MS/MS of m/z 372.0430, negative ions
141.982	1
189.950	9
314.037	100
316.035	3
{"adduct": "[M-H]-", "candidate_formulas": "C14H16ClN3O5S (+1.0 ppm), C9H9F5N7O2P (+7.3 ppm), C17H9F6NO2 (-9.3 ppm); 162 CHNOPSFCl formulas within 10 ppm", "formula": "C14H16ClN3O5S", "groups": "carboxylic acid, sulfonamide, benzene ring, pyrazole, aryl chloride", "smiles": "CCN(c1cnn(C)c1)S(=O)(=O)c1ccc(OCC(=O)O)c(Cl)c1", "instrument": "Bruker timsTOF Pro 2", "collision_energy": "20 eV", "ccs": "184.1"}
